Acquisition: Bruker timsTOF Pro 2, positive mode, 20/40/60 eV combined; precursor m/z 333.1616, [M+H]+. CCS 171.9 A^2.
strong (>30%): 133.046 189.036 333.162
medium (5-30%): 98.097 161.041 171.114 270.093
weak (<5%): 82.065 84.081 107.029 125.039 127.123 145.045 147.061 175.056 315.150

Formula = C18H21FN2O3
Smiles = CN(C)CC1(O)CCN(C(=O)c2occc2-c2ccc(F)cc2)C1
